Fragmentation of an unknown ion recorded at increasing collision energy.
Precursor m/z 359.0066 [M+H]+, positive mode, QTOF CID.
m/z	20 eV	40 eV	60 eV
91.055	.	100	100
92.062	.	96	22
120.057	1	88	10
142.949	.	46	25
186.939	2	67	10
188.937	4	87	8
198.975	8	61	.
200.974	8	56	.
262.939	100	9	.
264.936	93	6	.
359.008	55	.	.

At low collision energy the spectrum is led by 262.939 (C8H8BrO3S+); at high energy, 91.055 (C7H7+) takes over.
{"fragments": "262.939 C8H8BrO3S+; 198.975 C8H8BrO+; 142.949 C5H4Br+; 120.057 C8H8O+; 92.062 C7H8+; 91.055 C7H7+", "formula": "C13H15BrN2O3S", "smiles": "CCOc1cc(S(=O)(=O)n2ccnc2CC)ccc1Br"}
